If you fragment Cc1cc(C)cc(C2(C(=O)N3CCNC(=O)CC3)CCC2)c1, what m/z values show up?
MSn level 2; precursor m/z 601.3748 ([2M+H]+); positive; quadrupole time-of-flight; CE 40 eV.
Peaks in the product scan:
115.0873 [16] <C5H11N2O+>, 131.0882 [2] <C10H11+>, 159.1176 [100] <C12H15+>, 301.1912 [13] <C18H25N2O2+>
Collision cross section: 247.4
